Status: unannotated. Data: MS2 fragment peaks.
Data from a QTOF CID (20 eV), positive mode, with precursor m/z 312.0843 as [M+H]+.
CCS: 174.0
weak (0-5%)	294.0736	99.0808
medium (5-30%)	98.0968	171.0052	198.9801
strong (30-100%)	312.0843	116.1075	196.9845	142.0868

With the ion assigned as [M+H]+, the free molecule has mass 312.0843 - 1.0073 = 311.0770.
59 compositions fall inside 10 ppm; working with C13H17N3O2S2 (+2.6 ppm; RDBE 7).
Fragments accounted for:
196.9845 C7H5N2OS2+, loss of C6H13NO
171.0052 C6H7N2S2+, loss of C7H11NO2
142.0868 C7H12NO2+, loss of C6H6N2S2
116.1075 C6H14NO+, loss of C7H4N2OS2
98.0968 C6H12N+, loss of C7H6N2O2S2
Here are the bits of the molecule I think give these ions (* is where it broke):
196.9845 *C(=O)Nc1nc2sc(C)cc2s1
171.0052 *Nc1nc2sc(C)cc2s1
142.0868 *C(=O)N1CCC(C(C)O)C1
116.1075 *N1CCC(C(C)O)C1
Taken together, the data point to Cc1cc2sc(NC(=O)N3CCC(C(C)O)C3)nc2s1 (C13H17N3O2S2).
